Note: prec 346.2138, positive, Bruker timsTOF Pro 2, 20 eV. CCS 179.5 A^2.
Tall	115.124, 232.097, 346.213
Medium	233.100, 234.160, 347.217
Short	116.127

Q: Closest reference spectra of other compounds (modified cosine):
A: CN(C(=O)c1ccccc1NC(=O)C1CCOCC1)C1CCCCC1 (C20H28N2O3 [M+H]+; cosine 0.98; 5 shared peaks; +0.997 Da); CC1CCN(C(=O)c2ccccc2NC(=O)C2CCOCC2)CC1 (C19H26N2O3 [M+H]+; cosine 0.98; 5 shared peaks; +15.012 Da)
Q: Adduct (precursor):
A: [M+H]+
Q: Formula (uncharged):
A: C19H27N3O3
Q: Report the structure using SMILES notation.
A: CN1CCCN(C(=O)c2ccccc2NC(=O)C2CCOCC2)CC1
